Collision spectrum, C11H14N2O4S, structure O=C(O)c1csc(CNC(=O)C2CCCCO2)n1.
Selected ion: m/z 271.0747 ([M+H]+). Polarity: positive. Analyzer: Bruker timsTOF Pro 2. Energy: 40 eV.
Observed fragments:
225.0700 43 C10H13N2O2S+
159.0231 47 C5H7N2O2S+
143.0280 33 C5H7N2OS+
141.9966 320 C5H4NO2S+
141.0126 511 C5H5N2OS+
129.9956 47 C4H4NO2S+
126.0014 151 C5H4NOS+
114.0018 31 C4H4NOS+
111.9859 252 C4H2NOS+
85.0656 999 C5H9O+
83.0498 32 C5H7O+
67.0557 41 C5H7+
